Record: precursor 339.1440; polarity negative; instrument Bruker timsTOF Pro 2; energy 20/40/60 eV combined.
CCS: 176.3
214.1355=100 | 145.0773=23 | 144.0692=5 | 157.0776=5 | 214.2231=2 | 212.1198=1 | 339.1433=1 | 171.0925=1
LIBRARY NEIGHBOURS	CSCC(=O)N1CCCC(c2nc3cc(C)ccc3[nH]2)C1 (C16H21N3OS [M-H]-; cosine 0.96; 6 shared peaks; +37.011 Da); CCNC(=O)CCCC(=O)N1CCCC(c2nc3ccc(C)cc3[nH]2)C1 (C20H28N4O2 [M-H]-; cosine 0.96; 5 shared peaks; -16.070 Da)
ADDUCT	[M-H]-
FORMULA	C16H19F3N4O
FRAGMENTS	214.1355 C13H16N3-; 157.0776 C10H9N2-; 145.0773 C9H9N2-; 144.0692 C9H8N2-
GROUPS	urea; benzene ring; piperidine; imidazole; trifluoromethyl
SMILES	Cc1ccc2[nH]c(C3CCCN(C(=O)NCC(F)(F)F)C3)nc2c1
